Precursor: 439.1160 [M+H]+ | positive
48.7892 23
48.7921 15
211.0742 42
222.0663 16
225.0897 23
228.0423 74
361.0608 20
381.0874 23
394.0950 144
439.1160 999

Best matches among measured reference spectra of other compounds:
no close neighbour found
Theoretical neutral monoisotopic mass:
438.1095
Deduce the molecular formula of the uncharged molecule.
C22H19ClN4O4
Exercise: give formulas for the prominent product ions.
394.0950 C21H17ClN3O3+; 228.0423 C10H11ClNO3+
Enter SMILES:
COc1cc(CNc2cccc(-c3nc4ncccc4o3)c2)cc(Cl)c1OCC(N)=O
Instrument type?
Orbitrap ID-X
CE:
NCE 20
